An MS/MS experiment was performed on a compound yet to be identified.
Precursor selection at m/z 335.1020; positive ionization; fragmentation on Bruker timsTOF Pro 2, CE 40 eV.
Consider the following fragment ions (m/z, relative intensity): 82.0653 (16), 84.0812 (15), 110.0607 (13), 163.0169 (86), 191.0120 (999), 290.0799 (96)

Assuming [M+H]+, what neutral mass results? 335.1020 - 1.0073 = 334.0947 Da.
For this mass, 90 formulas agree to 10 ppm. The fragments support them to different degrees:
C11H18N4O6S +0.1 ppm, 100%
C19H14N2O4 -1.9 ppm, 100%
C14H14F4N2O3 +2.0 ppm, 100%
Although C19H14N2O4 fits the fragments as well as C14H14F4N2O3 does, the formula is C14H14F4N2O3 (+2.0 ppm, RDBE 7).
Proposed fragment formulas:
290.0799 C13H12F4NO2+, loss of formamide (or NH3 + CO) (CH3NO)
191.0120 C8H3F4O+, loss of C6H12N2O2
163.0169 C7H3F4+, loss of C7H12N2O3
Output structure NC(=O)C1(O)CCCN(C(=O)c2cc(F)cc(C(F)(F)F)c2)C1, formula C14H14F4N2O3.
